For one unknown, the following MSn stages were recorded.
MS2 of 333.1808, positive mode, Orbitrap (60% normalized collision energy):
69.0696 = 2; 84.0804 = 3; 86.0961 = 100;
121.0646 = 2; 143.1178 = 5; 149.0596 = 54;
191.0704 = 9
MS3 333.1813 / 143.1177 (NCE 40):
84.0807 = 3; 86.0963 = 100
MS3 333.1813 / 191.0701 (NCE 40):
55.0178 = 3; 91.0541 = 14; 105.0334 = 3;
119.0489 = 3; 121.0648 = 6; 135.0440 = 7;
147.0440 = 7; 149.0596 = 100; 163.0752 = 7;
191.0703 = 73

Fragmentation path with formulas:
C18H25N2O4+, minus C11H10O3 gives C7H15N2O+
C18H25N2O4+, minus C7H14N2O gives C11H11O3+
Question: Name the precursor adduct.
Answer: [M+H]+
Question: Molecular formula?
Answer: C18H24N2O4
Question: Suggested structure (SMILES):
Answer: O=C(CCc1ccc2c(c1)OCCO2)NCC(=O)N1CCCCC1
